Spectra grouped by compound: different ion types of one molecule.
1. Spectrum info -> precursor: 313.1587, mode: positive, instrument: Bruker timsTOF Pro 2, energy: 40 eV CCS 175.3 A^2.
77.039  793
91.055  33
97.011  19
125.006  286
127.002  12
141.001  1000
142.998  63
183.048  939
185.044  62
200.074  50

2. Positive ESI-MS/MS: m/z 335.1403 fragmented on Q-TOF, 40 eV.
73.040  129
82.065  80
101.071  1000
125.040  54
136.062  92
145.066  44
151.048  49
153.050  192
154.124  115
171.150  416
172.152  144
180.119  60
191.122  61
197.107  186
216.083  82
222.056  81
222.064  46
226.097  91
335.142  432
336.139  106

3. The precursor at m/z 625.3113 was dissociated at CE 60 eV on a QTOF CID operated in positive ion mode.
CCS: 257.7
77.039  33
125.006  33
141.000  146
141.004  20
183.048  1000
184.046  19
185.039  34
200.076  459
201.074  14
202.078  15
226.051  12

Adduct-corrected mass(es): 312.1514 from 313.1587 as [M+H]+, 312.1511 from 335.1403 as [M+Na]+, 312.1520 from 625.3113 as [2M+H]+.
1. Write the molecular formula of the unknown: C15H24N2O3S
2. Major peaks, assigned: from the [2M+H]+ precursor, 200.076 C9H14NO2S+, 183.048 C9H11O2S+, 141.000 C6H5O2S+, 125.006 C6H5OS+, 77.039 C6H5+
3. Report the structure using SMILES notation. C(CCNC(=O)NC(C)C(C)C)S(=O)(=O)c1ccccc1
4. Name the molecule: 1-[3-(benzenesulfonyl)propyl]-3-(3-methylbutan-2-yl)urea
